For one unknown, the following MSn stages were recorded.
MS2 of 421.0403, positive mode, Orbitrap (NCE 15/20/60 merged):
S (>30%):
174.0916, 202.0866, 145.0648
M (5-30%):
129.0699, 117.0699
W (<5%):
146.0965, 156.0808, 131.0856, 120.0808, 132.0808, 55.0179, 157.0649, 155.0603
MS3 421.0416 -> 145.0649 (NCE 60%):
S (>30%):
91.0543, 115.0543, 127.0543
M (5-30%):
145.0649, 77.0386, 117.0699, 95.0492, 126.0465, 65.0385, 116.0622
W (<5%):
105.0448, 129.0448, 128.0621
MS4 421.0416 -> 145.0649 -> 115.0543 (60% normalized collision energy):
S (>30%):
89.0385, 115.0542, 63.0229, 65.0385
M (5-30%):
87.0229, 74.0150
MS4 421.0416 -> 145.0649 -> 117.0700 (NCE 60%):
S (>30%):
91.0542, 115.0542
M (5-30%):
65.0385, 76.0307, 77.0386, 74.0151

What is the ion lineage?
C18H18IN2O2+ -(C8H9IN2O)-> C10H9O+ -(CH2O)-> C9H7+
C18H18IN2O2+ -(C8H9IN2O)-> C10H9O+ -(CO)-> C9H9+
Q: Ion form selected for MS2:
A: [M+H]+
Q: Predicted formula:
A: C18H17IN2O2
Q: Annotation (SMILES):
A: O=C(CN1CC(c2ccccc2)CC1=O)Nc1ccccc1I
